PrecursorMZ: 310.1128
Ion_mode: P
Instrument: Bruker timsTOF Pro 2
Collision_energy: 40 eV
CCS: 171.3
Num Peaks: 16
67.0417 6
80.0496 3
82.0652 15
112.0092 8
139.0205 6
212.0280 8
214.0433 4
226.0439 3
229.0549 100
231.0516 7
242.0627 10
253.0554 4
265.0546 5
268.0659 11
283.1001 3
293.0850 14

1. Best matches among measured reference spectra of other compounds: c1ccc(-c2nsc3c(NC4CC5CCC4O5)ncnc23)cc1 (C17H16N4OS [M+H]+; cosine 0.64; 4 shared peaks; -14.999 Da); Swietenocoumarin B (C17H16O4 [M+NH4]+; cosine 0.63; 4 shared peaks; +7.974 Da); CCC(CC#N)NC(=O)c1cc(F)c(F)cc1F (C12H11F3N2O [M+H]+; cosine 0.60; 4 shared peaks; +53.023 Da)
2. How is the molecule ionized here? [M+H]+
3. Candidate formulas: C16H15N5S (+2.3 ppm), C12H20FNO5S (+2.9 ppm), C13H13F2N5O2 (+5.8 ppm), C18H16ClN3 (+7.3 ppm); 40 CHNOPSFCl formulas within 10 ppm
4. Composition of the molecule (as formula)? C16H15N5S
5. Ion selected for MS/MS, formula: C16H16N5S+
6. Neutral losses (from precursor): H3N (ammonia) to 293.0850
7. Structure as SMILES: NC12CC1CN(c1ncnc3c(-c4ccccc4)nsc13)C2
